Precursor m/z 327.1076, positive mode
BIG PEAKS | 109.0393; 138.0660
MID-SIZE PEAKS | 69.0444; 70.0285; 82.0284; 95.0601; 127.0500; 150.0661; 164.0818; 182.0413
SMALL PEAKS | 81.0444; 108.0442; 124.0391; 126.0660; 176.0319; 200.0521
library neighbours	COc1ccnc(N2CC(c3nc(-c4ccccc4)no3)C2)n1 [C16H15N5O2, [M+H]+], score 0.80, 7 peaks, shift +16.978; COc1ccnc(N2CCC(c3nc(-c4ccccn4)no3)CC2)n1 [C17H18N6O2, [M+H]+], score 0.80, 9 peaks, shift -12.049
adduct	[M+H]+
candidate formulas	C15H18O8 (+0.5 ppm), C9H16F6N4S (+1.0 ppm), C14H13F3N4O2 (+3.9 ppm), C12H10N10O2 (+4.6 ppm); 32 CHNOPSFCl formulas within 5 ppm
formula	C14H13F3N4O2
fragments	150.0661 C7H8N3O+, 138.0660 C6H8N3O+, 109.0393 C5H5N2O+
rdbe	9
groups	methoxy, pyridine, pyrimidine, trifluoromethyl
smiles	COc1ccnc(N2CC(Oc3ccnc(C(F)(F)F)c3)C2)n1
instrument	Orbitrap ID-X
collision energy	NCE 60%
